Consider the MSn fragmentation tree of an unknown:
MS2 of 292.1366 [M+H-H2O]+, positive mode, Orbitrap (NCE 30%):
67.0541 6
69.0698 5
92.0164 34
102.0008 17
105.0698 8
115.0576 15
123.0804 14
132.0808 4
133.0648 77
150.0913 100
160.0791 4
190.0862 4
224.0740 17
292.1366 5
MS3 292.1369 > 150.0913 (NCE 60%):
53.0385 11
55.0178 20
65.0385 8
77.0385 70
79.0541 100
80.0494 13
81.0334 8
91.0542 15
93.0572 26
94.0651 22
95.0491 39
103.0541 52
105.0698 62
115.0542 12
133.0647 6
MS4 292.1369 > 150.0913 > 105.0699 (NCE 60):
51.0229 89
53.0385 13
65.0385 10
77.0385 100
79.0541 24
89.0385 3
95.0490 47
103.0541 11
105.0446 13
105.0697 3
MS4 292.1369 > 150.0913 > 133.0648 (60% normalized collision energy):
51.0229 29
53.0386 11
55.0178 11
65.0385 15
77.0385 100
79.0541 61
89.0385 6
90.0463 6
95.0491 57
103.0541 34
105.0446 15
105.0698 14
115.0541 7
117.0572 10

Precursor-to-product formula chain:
C16H22NO2S+ -(C7H10OS)-> C9H12NO+ -(CH3NO)-> C8H9+
C16H22NO2S+ -(C7H10OS)-> C9H12NO+ -(H3N)-> C9H9O+
Formula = C16H23NO3S
Smiles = O=C(CSC1CCCC1)NCC1(O)CCCc2occc21
Name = 2-(cyclopentylsulfanyl)-N-[(4-hydroxy-4,5,6,7-tetrahydro-1-benzofuran-4-yl)methyl]acetamide
